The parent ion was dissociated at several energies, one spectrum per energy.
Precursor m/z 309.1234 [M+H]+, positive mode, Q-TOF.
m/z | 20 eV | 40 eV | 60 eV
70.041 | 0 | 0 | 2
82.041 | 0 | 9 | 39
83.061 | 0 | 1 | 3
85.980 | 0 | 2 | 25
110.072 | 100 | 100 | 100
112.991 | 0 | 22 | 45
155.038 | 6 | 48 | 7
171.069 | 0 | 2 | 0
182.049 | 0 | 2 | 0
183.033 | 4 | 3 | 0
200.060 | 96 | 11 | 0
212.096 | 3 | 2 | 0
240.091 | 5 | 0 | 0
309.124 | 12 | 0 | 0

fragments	200.060 C8H11ClN3O+, 155.038 C7H8ClN2+, 112.991 C4H2ClN2+, 110.072 C5H8N3+
formula	C13H17ClN6O
smiles	CC(C)c1ncc(Cl)c(C(=O)NC(C)(C)c2nnc[nH]2)n1
